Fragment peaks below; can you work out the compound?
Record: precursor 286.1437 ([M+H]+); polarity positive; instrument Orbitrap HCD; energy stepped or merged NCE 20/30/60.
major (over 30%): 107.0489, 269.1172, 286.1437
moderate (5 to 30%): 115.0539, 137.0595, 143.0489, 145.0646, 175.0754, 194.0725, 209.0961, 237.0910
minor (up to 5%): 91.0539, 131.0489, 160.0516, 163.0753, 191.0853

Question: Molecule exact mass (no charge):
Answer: 285.1365
Question: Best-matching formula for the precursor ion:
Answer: C17H20NO3+
Question: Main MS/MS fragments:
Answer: 269.1172 C17H17O3+; 175.0754 C11H11O2+; 107.0489 C7H7O+
Question: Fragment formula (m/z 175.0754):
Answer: C11H11O2+
Question: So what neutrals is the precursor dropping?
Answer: H3N (ammonia) to 269.1172
Question: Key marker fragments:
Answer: 107.0489 = hydroxybenzyl
Question: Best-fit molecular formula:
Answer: C17H19NO3
Question: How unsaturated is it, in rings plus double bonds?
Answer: 9
Question: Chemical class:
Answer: Isoquinolines and derivatives
Question: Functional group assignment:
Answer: phenol, methoxy, secondary amine, benzene ring
Question: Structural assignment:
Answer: C1CNC(Cc2ccc(O)cc2)c2cc(O)c(OC)cc21
Question: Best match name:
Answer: Coclaurine
